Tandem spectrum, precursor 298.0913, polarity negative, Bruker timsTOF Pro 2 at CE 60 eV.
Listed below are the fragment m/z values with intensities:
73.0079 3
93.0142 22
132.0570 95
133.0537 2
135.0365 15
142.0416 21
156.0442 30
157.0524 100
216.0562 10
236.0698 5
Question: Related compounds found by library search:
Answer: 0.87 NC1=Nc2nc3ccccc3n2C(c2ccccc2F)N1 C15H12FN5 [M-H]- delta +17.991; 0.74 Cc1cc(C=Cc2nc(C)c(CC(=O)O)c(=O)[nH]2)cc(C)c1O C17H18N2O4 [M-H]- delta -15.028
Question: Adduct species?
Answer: [M-H]-
Question: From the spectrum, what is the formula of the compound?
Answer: C15H11F2N5
Question: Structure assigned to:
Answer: 13-(2,4-difluorophenyl)-1,8,10,12-tetraazatricyclo[7.4.0.0,2,7]trideca-2,4,6,8,10-pentaen-11-amine
Question: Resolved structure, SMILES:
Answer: NC1=Nc2nc3ccccc3n2C(c2ccc(F)cc2F)N1
